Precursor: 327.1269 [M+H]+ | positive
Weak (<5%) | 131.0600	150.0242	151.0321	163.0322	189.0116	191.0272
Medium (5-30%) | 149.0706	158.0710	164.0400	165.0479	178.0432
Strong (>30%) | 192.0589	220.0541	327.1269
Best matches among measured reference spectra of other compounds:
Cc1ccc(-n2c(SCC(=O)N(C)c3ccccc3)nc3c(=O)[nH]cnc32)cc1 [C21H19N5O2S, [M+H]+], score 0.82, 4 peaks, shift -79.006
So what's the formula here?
C17H18N4OS
Deduce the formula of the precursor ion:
C17H19N4OS+
Assigned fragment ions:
220.0541 C10H10N3OS+, 192.0589 C9H10N3S+, 191.0272 C9H7N2OS+, 178.0432 C8H8N3S+, 151.0321 C7H7N2S+
RDBE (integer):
11
What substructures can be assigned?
amide; benzene ring; pyridine; thiophene
Any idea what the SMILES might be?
Nc1c(C(=O)NCc2ccccc2)sc2nccc(N(C)C)c12
Instrument:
Orbitrap ID-X
Which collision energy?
NCE 20/45/60 merged
